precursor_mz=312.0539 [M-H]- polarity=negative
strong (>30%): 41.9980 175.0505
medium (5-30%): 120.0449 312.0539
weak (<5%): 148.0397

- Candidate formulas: C13H16Cl2F3N (0.0 ppm), C16H12ClN3O2 (-2.0 ppm), C9H17ClF4NO2P (-3.1 ppm); 30 CHNOPSFCl formulas within 5 ppm
- Chemical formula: C16H12ClN3O2
- Neutral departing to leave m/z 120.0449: C9H5ClN2O
- List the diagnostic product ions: 41.9980 = cyanate
- Write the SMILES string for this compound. O=C(NCc1nc(-c2ccc(Cl)cc2)no1)c1ccccc1
- Instrument: Orbitrap ID-X
- Energy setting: NCE 15
